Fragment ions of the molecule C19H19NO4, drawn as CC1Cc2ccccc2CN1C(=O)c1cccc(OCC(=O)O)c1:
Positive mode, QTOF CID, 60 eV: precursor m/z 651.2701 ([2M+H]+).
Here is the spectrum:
STRONG, > 30 % | 179.0343 [C9H7O4+]	326.1394 [C19H20NO4+]
MEDIUM, 5–30 % | 131.0858 [C10H11+]	280.1341 [C18H18NO2+]
WEAK, ≤ 5 % | 151.0404 [C8H7O3+]
